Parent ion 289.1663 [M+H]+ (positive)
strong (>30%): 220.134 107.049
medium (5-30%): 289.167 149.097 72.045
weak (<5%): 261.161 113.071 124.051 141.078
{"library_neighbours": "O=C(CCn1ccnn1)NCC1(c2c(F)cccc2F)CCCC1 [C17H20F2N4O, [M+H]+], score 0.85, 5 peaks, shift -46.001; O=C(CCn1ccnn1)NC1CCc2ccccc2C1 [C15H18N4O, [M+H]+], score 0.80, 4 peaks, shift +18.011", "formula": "C15H20N4O2", "precursor_ion": "C15H21N4O2+", "fragments": "220.134 C13H18NO2+, 149.097 C10H13O+, 107.049 C7H7O+, 72.045 C3H6NO+", "diagnostic_ions": "107.049 = hydroxybenzyl", "groups": "amide; phenol; benzene ring", "smiles": "CC(CCc1ccc(O)cc1)NC(=O)CCn1ccnn1", "name": "N-[4-(4-hydroxyphenyl)butan-2-yl]-3-(1H-1,2,3-triazol-1-yl)propanamide", "instrument": "Bruker timsTOF Pro 2", "collision_energy": "20 eV", "ccs": "160.9"}
